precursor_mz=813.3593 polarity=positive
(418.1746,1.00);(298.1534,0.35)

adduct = [2M+Na]+
neutral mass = 395.1845
formula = C22H25N3O4
fragments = 418.1746 C22H25N3NaO4+; 298.1534 C15H21N3NaO2+
smiles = O=C(NCc1ccc(OCC2CC2)nc1)C1CCCN1C(=O)c1ccccc1O
instrument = Bruker timsTOF Pro 2
collision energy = 20/40/60 eV combined
ccs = 266.9
